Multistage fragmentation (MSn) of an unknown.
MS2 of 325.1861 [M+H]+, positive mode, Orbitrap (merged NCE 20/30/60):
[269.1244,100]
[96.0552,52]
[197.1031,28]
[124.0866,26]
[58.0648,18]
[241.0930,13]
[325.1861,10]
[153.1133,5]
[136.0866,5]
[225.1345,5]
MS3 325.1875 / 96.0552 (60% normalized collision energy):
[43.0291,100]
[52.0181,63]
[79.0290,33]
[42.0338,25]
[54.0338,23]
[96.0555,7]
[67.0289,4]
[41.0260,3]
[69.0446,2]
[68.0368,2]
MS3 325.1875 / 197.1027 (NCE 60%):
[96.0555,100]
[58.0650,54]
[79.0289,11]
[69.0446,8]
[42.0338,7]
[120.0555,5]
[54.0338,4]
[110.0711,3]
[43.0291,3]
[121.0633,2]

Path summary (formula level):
C15H25N4O4+, minus C11H19NO4 gives C4H6N3+
C15H25N4O4+, minus C7H12O2 gives C8H13N4O2+
Question: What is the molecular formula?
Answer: C15H24N4O4
Question: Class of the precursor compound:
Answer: Organoheterocyclic compounds / Pyrrolopyrazoles
Question: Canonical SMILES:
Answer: O(CC)C(=O)n1nc(N)c2c1C(C)(C)N(C(=O)OC(C)(C)C)C2
